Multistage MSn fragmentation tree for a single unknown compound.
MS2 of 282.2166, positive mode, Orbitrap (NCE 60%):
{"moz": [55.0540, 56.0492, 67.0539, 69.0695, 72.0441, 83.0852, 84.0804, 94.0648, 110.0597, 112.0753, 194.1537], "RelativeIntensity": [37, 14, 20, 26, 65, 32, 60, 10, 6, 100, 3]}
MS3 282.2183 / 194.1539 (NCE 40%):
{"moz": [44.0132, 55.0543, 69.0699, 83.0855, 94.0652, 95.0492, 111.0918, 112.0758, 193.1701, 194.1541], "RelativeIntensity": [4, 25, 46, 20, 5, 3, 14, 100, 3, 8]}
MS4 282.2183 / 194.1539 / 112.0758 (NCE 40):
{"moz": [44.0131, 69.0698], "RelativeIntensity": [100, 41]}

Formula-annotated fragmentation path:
C15H28N3O2+, minus C3H8N2O gives C12H20NO+, minus C6H10 gives C6H10NO+
adduct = [M+H]+
formula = C15H27N3O2
name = N4-cyclohexyl-N1,N1-dimethylpiperidine-1,4-dicarboxamide
smiles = C1CC(C(=O)NC2CCCCC2)CCN1C(=O)N(C)C
